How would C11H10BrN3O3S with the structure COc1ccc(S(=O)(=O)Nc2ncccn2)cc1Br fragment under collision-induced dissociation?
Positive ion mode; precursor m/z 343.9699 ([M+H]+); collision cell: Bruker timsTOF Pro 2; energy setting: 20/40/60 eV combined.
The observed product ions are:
big peaks: [154.950 / 248.922 / 343.970]
mid-size peaks: [78.047 / 107.014 / 158.003 / 169.937 / 184.051 / 184.960 / 199.074 / 200.955 / 212.966]
small peaks: [77.039 / 94.040 / 156.965 / 325.960]
